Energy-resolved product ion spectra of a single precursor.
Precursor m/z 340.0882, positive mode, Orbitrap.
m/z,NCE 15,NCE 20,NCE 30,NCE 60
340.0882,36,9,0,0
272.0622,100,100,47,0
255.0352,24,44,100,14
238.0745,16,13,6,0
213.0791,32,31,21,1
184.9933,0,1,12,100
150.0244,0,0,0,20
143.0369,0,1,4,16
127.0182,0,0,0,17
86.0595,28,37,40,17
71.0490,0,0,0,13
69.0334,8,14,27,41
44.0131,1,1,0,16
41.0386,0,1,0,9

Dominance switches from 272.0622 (C11H15ClN3OS+) to 184.9933 (C7H6ClN2S+) across the collision energy range.
- Precursor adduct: [M+H]+
- Which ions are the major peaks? 272.0622 C11H15ClN3OS+; 255.0352 C11H12ClN2OS+; 213.0791 C10H14ClN2O+; 184.9933 C7H6ClN2S+; 150.0244 C7H6N2S+; 143.0369 C6H8ClN2+; 86.0595 C4H8NO+; 71.0490 C4H7O+
- State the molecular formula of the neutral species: C15H18ClN3O2S
- Assigned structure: CCCC(=O)Nc1ccc(Cl)c(NC(=S)NC(=O)C2CC2)c1
- What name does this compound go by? N-{[5-(butanoylamino)-2-chlorophenyl]carbamothioyl}cyclopropanecarboxamide
